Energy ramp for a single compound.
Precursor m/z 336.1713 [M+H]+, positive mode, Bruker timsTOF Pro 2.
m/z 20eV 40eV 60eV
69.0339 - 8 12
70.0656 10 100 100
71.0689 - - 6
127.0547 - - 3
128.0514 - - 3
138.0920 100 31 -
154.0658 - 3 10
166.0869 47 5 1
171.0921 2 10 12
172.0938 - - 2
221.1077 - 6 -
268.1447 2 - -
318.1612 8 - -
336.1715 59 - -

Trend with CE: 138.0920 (C8H12NO+) dominant early, 70.0656 (C4H8N+) dominant late.
Fragments: 171.0921 C11H11N2+, 166.0869 C9H12NO2+, 138.0920 C8H12NO+, 70.0656 C4H8N+, 69.0339 C4H5O+
Formula: C20H21N3O2
Smiles: O=C(Nc1ccc(-c2ccccc2)cn1)C1CCCN1C(=O)C1CC1
